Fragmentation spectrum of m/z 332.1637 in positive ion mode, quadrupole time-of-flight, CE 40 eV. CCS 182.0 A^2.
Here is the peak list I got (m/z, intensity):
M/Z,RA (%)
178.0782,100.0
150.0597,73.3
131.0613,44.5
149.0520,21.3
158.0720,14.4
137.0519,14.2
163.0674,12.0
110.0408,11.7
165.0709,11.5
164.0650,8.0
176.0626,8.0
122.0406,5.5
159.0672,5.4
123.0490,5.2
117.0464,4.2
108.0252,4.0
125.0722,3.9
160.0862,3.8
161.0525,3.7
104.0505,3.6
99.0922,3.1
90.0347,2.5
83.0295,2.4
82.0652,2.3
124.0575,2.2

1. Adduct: [M+H]+
2. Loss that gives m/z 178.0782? C6H10N4O
3. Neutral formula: C15H18FN7O
4. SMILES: Cc1nnnn1-c1cc(NCc2nc(CC(C)C)no2)ccc1F
